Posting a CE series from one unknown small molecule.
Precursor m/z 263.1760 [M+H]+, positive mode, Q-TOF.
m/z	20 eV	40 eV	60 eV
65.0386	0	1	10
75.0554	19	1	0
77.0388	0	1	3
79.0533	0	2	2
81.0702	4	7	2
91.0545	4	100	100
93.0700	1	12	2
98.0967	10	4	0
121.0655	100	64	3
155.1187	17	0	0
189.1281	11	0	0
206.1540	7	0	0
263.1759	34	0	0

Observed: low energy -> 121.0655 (C8H9O+) base peak; high energy -> 91.0545 (C7H7+) base peak.
Q: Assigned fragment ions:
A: 189.1281 C13H17O+, 155.1187 C8H15N2O+, 121.0655 C8H9O+, 93.0700 C7H9+, 91.0545 C7H7+, 75.0554 C2H7N2O+
Q: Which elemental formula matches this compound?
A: C15H22N2O2
Q: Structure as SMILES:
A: COc1ccccc1C1(CNC(=O)CN)CCCC1
